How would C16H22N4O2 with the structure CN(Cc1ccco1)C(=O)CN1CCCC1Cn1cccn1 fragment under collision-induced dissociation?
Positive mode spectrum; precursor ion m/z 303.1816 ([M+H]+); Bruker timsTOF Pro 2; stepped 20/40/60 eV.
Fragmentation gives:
303.182 471 C16H23N4O2+
235.145 313 C13H19N2O2+
164.119 569 C9H14N3+
155.118 110 C8H15N2O+
96.081 999 C6H10N+
94.065 36 C6H8N+
84.081 37 C5H10N+
81.034 421 C5H5O+
CCS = 169.4
